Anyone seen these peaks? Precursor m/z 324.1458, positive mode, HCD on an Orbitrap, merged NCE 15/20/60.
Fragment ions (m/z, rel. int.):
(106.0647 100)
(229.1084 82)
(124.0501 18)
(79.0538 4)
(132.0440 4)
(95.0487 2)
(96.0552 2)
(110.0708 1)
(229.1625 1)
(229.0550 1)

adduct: [M+H]+
neutral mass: 323.1382
fragments: 229.1084 C12H13N4O+, 132.0440 C8H6NO+, 124.0501 C5H6N3O+, 106.0647 C7H8N+, 79.0538 C6H7+
formula: C17H17N5O2
groups: urea, benzene ring, pyridine, pyrazole
smiles: Cc1cn[nH]c1NC(=O)Nc1ccc(Cn2ccccc2=O)cc1
